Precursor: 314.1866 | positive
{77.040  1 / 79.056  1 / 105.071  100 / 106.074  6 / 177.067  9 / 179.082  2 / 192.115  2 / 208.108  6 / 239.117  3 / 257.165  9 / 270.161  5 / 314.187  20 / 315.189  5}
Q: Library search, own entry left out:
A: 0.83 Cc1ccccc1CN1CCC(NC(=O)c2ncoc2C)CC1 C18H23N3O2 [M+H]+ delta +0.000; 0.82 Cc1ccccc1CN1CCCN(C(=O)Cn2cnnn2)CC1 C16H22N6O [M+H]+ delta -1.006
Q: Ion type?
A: [M+H]+
Q: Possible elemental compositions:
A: C18H23N3O2 (+0.9 ppm), C8H24FN9OS (-4.9 ppm), C13H23F4N3O (+5.1 ppm); 26 CHNOPSFCl formulas within 10 ppm
Q: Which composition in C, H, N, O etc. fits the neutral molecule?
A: C18H23N3O2
Q: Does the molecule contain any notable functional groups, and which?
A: amide, benzene ring, pyrazole
Q: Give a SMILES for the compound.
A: CC1OC(C)Cc2c(C(=O)N(C)Cc3cccc(C)c3)n[nH]c21
Q: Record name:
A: rac-(5R,7S)-N,5,7-trimethyl-N-[(3-methylphenyl)methyl]-1H,4H,5H,7H-pyrano[3,4-c]pyrazole-3-carboxamide
Q: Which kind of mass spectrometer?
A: Bruker timsTOF Pro 2
Q: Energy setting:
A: 20 eV
Q: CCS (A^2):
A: 268.5
